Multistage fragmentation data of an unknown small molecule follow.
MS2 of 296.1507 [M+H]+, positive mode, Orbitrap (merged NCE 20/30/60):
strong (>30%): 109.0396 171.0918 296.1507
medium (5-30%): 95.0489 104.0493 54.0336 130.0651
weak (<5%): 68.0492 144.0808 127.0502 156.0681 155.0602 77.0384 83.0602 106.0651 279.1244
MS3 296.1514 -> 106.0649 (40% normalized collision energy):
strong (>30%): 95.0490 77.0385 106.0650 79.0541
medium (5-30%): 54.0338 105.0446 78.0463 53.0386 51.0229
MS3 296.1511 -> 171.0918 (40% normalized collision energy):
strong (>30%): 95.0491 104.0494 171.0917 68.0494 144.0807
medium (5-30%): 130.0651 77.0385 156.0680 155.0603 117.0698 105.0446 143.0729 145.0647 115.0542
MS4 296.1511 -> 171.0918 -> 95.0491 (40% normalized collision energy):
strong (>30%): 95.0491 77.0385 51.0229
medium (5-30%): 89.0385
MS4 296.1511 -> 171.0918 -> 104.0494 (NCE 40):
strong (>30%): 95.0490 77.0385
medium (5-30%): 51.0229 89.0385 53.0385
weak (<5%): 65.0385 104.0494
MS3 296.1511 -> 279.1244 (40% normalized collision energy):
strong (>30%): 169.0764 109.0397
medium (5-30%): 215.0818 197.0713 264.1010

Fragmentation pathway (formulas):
C16H18N5O+ -(C5H7N3O)-> C11H11N2+
C16H18N5O+ -(H3N)-> C16H15N4O+
1. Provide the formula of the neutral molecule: C16H17N5O
2. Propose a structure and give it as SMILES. Cn1nccc1C(=O)NCCc1cnn(-c2ccccc2)c1
